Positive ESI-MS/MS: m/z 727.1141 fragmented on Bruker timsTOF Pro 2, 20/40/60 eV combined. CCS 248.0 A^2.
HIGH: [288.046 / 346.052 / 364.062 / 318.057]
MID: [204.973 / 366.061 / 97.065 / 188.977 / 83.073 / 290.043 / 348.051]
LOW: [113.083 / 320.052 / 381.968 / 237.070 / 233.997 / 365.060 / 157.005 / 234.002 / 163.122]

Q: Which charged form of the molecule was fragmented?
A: [2M+H]+
Q: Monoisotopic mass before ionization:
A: 363.0543
Q: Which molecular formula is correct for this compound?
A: C14H18ClNO6S
Q: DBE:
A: 6
Q: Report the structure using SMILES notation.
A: COc1cc(Cl)ccc1S(=O)(=O)NCC1(C(=O)O)CCOCC1
